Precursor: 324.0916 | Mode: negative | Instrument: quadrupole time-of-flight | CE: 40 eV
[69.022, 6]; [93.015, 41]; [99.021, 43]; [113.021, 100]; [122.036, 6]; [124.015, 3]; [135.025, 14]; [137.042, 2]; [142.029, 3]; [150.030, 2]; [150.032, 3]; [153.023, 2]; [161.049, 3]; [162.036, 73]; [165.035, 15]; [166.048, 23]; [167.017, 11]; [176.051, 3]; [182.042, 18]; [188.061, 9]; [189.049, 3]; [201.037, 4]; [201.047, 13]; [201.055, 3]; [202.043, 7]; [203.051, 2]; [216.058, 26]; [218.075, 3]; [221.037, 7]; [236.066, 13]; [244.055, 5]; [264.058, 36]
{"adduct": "[M-H]-", "neutral_mass": "325.0986", "formula": "C13H13F2N5O3", "groups": "ester; amide; methoxy; benzene ring; aryl fluoride", "name": "methyl 2-(2,5-difluorophenyl)-2-[2-(1H-1,2,3,4-tetrazol-1-yl)acetamido]propanoate", "smiles": "COC(=O)C(C)(NC(=O)Cn1cnnn1)c1cc(F)ccc1F"}
